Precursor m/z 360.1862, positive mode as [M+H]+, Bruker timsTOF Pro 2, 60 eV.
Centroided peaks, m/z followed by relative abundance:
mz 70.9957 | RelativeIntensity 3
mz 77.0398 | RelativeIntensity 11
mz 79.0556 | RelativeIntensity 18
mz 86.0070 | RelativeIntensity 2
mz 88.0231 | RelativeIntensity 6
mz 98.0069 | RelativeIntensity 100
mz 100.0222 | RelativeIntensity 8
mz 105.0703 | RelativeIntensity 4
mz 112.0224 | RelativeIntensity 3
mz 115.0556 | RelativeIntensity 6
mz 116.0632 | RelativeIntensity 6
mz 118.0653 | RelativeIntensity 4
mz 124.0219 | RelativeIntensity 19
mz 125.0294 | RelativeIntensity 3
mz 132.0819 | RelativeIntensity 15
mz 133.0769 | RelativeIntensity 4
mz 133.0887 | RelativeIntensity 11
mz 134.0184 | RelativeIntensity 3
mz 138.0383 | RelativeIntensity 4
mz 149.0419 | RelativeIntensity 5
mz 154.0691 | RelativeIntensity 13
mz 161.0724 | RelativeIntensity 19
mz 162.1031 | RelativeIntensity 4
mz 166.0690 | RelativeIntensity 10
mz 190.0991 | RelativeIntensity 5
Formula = C18H25N5OS
Smiles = NC(=O)c1cnn2c1CC(CNCc1cnc(C3CCCC3)s1)CC2
